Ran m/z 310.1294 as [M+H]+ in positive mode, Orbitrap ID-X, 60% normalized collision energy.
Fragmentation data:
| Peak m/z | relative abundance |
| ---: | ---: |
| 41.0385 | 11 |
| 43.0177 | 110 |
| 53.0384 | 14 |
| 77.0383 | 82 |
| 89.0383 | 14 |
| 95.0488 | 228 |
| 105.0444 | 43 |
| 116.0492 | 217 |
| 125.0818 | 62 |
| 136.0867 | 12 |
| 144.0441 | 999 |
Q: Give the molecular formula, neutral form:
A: C16H15N5O2
Q: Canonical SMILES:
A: Cc1onc(-c2ccccc2)c1C(=O)Nc1nncn1C1CC1
